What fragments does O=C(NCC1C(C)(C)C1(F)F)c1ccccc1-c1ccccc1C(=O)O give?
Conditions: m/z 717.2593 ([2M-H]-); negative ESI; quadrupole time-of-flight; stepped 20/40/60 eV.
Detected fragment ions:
- > 30 %: 358.126 / 314.136
- 5–30 %: 274.125 / 153.072
- ≤ 5 %: 196.079
